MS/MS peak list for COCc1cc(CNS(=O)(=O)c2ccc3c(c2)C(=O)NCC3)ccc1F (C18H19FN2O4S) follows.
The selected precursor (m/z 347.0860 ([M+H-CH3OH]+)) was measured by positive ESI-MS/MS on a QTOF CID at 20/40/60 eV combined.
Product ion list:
116.049	20
123.062	100
128.049	16
135.049	8
144.045	17
181.043	17
208.007	13
347.085	20
